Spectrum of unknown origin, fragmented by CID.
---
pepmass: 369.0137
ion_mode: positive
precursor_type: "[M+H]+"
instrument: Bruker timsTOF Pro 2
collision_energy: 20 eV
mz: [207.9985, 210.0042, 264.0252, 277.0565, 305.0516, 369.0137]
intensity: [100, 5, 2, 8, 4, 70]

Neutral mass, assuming [M+H]+: 369.0137 - 1.0073 = 368.0064 Da.
Accurate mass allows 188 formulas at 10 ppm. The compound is C15H13ClN2O3S2 (+2.2 ppm, 10 rings plus double bonds).
Sub-formulas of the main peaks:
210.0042 C9H8NOS2+, loss of C6H6ClNO2
207.9985 C10H7ClNS+, loss of C5H7NO3S
Confirmed: Cc1cc(CS(=O)(=O)Cc2csc(-c3ccccc3Cl)n2)on1 (C15H13ClN2O3S2).
